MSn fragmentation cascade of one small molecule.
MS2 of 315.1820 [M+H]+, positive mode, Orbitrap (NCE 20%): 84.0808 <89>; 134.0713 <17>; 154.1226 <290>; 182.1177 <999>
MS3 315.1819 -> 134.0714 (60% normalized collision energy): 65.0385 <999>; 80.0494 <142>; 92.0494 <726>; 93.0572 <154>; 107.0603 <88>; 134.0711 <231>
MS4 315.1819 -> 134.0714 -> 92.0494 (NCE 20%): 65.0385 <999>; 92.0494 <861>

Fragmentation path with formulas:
C17H23N4O2+ -(C10H15NO2)-> C7H8N3+ -(CH2N2)-> C6H6N+
formula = C17H22N4O2
smiles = CCCC(=O)N1CCCCC1C(=O)Nc1nc2ccccc2[nH]1
